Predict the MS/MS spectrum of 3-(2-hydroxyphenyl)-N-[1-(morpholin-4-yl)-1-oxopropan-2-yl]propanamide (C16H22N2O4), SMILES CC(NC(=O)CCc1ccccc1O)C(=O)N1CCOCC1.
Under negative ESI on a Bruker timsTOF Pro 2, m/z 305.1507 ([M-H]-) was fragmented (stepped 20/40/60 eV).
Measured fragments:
**high** 305.151; 174.093
**mid** 218.083; 147.046; 119.051; 112.041; 93.035; 88.041
**low** 133.066
